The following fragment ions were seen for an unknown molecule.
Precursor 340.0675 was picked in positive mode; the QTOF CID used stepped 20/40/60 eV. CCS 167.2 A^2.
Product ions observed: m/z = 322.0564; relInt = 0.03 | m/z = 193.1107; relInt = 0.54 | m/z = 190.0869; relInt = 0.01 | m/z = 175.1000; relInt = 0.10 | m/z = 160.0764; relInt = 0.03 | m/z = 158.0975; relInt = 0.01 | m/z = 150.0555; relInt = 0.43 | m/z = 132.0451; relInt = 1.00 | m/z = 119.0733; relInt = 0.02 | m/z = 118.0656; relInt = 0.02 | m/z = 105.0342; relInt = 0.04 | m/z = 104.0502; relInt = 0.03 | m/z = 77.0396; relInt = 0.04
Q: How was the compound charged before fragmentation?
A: [M+H]+
Q: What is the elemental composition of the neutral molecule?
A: C15H17NO4S2
Q: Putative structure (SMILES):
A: CCCCN(c1ccccc1C(=O)O)S(=O)(=O)c1ccsc1
